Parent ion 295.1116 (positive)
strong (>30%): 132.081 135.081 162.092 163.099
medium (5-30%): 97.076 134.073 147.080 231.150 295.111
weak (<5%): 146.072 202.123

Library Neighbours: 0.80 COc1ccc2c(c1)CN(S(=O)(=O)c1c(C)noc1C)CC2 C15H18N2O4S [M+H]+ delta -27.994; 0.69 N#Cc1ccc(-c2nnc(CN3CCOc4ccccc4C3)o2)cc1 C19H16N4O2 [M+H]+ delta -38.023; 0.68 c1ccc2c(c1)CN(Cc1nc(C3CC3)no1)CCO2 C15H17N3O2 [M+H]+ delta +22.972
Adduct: [M+H]+
Formula: C14H18N2O3S
Fragments: 163.099 C10H13NO+, 162.092 C10H12NO+, 147.080 C10H11O+, 135.081 C9H11O+, 132.081 C9H10N+
Smiles: COc1cccc2c1CCN(S(=O)(=O)CCCC#N)C2
Instrument: Bruker timsTOF Pro 2
Collision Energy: 20 eV
Ccs: 163.1
